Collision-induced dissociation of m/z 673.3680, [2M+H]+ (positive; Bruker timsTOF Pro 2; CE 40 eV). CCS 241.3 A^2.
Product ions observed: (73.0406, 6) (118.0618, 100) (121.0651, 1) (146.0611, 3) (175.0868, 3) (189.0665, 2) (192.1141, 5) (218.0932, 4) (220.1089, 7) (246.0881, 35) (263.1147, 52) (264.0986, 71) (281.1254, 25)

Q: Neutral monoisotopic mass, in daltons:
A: 336.1798
Q: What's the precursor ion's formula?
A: C32H49N8O8+
Q: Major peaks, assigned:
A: 263.1147 C12H15N4O3+, 246.0881 C12H12N3O3+, 220.1089 C11H14N3O2+, 118.0618 C3H8N3O2+, 73.0406 C2H5N2O+
Q: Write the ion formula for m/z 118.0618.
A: C3H8N3O2+
Q: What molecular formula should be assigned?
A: C16H24N4O4
Q: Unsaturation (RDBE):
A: 7
Q: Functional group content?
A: amide, urea, benzene ring
Q: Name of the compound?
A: 2-{[({3-[(tert-butoxy)methyl]phenyl}methyl)carbamoyl]amino}propanediamide
Q: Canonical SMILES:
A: C(=O)(NCc1cccc(COC(C)(C)C)c1)NC(C(N)=O)C(N)=O
